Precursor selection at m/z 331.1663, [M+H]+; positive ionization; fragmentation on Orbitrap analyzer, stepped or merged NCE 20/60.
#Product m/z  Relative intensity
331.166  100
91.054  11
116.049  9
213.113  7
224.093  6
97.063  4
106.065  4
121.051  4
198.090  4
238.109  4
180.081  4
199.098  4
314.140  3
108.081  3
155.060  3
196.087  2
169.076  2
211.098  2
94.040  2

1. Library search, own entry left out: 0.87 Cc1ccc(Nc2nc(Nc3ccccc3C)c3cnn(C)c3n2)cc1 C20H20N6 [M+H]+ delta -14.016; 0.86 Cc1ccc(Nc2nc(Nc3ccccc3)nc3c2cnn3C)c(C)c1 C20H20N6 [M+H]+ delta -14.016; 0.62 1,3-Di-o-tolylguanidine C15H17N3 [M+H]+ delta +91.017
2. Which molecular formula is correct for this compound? C19H18N6
3. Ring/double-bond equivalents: 14
4. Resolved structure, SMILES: Cc1ccccc1Nc1nc(Nc2ccccc2)nc2c1cnn2C
